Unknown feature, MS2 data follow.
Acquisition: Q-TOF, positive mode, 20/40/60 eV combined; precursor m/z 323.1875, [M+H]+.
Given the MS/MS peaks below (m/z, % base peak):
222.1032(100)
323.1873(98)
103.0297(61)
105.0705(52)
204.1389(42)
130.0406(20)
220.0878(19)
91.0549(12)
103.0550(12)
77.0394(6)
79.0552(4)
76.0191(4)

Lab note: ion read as [M+H]+, so M = 323.1875 - 1.0073 = 322.1802 Da.
A 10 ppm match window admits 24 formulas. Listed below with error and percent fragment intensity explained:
C19H22N4O +2.7 ppm, 100%
C9H20F2N10O +3.9 ppm, 71%
C12H19FN10 +7.5 ppm, 100%
Coverage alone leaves C19H22N4O and C12H19FN10 tied. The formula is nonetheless C19H22N4O (+2.7 ppm, RDBE 11).
Here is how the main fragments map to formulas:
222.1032 C14H12N3+, loss of C5H11NO
220.0878 C14H10N3+, loss of C5H13NO
204.1389 C13H18NO+, loss of C6H5N3
130.0406 C7H4N3+, loss of C12H19NO
105.0705 C8H9+, loss of C11H14N4O
103.0550 C8H7+, loss of C11H16N4O
103.0297 C6H3N2+, loss of C13H20N2O
91.0549 C7H7+, loss of C12H16N4O; benzyl/tropylium
77.0394 C6H5+, loss of C13H18N4O; phenyl
The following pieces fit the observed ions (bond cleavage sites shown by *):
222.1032 *Cc1ccccc1CNc1cc(C#N)ccn1
220.0878 *Cc1ccccc1CNc1cc(C#N)ccn1
204.1389 *Cc1ccccc1CN1CCC(O)CC1
130.0406 *CNc1cc(C#N)ccn1
Identified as N#Cc1ccnc(NCc2ccccc2CN2CCC(O)CC2)c1 (molecular formula C19H22N4O).
